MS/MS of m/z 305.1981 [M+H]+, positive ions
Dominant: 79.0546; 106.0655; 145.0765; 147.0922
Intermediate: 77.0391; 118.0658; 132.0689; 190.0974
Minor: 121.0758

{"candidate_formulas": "C9H24N10S (+0.7 ppm), C16H24N4O2 (+3.0 ppm), C15H29ClN2O2 (-3.1 ppm), C16H32OS2 (+4.5 ppm), C9H21FN10O (+8.0 ppm); 13 CHNOPSFCl formulas within 10 ppm", "formula": "C16H24N4O2", "fragments": "190.0974 C10H12N3O+; 147.0922 C9H11N2+; 145.0765 C9H9N2+; 132.0689 C8H8N2+; 121.0758 C7H9N2+; 118.0658 C8H8N+; 106.0655 C7H8N+; 79.0546 C6H7+", "groups": "urea; pyrimidine", "smiles": "Cc1ncc2c(n1)CCC(NC(=O)N1CC(OC(C)C)C1)C2", "instrument": "Bruker timsTOF Pro 2", "collision_energy": "60 eV", "ccs": "181.4"}
